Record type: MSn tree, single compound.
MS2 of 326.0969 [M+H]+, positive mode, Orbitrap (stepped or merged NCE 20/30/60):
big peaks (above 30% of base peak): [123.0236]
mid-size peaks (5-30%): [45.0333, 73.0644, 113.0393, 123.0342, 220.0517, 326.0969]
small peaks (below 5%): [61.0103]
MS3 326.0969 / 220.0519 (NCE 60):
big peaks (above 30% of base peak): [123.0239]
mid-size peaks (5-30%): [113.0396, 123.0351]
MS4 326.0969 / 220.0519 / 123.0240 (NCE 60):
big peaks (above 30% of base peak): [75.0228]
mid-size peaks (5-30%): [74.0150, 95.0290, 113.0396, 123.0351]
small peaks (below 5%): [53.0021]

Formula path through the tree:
C14H17FN3O3S+, minus C4H10OS gives C10H7FN3O2+, minus C3H3N3O gives C7H4FO+
- Suggest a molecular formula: C14H16FN3O3S
- Assigned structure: CCOCCSc1nnc(CNC(=O)c2ccc(F)cc2)o1
